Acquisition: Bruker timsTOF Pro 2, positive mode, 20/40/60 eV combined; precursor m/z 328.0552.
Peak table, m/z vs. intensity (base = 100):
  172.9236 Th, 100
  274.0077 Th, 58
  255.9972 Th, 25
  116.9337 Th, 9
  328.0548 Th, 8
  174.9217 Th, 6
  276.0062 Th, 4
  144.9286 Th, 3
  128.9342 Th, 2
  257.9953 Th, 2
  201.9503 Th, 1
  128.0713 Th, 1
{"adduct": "[M+H]+", "formula": "C14H18BrNO3", "smiles": "O=C(c1occc1Br)N1CCCC(OCC2CC2)C1"}
